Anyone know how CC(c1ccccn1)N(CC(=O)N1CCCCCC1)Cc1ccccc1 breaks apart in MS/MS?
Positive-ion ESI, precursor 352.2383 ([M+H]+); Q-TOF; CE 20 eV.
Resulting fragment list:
225.1394 100 C15H17N2+
352.2389 83 C22H30N3O+
247.1810 8 C15H23N2O+
253.1341 5 C16H17N2O+
106.0654 2 C7H8N+
CCS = 185.3
